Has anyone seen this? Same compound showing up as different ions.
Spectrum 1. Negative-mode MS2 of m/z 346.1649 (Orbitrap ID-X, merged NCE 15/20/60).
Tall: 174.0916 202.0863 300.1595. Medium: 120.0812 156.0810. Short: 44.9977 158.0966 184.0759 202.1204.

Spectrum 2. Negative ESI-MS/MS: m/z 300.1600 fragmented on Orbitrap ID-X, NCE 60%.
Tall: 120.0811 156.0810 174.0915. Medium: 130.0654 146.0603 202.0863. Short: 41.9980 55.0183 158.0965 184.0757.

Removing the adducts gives 301.1667 from 346.1649 as [M+HCOO]-; 301.1673 from 300.1600 as [M-H]-.
So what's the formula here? C18H23NO3
Assigned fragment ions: from the [M-H]- precursor, 202.0863 C12H12NO2-, 174.0915 C11H12NO-, 156.0810 C11H10N-, 146.0603 C9H8NO-, 120.0811 C8H10N-
SMILES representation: Cc1ccc(C)c(NC(=O)C2CC(=O)OC23CCCCC3)c1
